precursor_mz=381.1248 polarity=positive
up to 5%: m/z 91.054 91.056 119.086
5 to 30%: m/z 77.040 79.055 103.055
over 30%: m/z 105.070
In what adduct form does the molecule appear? [M+Na]+
Top-ranked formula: C19H22N2O3S
Which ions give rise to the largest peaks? 105.070 C8H9+, 103.055 C8H7+, 79.055 C6H7+, 77.040 C6H5+
Indicative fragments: 77.040 = phenyl
RDBE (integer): 10
Groups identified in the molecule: sulfonamide, benzene ring
Molecular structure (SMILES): Cc1ccccc1C(NS(=O)(=O)Cc1noc2ccccc12)C(C)C
Which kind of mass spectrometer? Bruker timsTOF Pro 2
CE: 60 eV
Collision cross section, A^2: 183.9
